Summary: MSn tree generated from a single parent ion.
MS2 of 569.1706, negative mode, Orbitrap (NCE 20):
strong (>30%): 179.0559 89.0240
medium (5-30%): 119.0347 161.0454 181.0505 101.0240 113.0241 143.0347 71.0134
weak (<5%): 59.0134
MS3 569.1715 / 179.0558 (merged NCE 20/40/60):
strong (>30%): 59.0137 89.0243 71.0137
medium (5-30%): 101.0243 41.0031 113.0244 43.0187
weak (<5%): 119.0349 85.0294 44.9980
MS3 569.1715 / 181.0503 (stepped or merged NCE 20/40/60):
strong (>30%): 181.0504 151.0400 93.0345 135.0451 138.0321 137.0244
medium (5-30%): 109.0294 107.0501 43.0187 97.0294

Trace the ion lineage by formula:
C22H33O17-, minus C16H22O11 gives C6H11O6-
C22H33O17-, minus C13H24O13 gives C9H9O4-
Q: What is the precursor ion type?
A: [M+HCOO]-
Q: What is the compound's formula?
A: C21H32O15
Q: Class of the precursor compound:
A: Terpene glycosides
Q: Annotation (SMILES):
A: OCC1=CC(O)C2(OC3OC(CO)C(O)C(O)C3O)C=COC(OC3OC(CO)C(O)C(O)C3O)C12
Q: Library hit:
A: Melittoside
